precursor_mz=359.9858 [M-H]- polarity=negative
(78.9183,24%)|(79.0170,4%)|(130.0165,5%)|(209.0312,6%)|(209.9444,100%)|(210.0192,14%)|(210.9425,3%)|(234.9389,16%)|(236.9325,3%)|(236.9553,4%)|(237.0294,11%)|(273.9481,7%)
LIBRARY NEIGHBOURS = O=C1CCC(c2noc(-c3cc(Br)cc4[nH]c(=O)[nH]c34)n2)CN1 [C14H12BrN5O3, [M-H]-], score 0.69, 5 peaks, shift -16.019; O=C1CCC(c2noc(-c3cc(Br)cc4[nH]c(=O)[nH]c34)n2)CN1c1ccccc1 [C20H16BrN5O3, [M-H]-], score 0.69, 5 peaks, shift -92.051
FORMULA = C12H8BrN7O2
FRAGMENTS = 130.0165 C5N5-; 78.9183 Br-
DIAGNOSTIC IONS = 78.9183 = bromide
SMILES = Cn1cc(-c2noc(-c3cc(Br)cc4[nH]c(=O)[nH]c34)n2)nn1
INSTRUMENT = Bruker timsTOF Pro 2
COLLISION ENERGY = 40 eV
CCS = 185.7
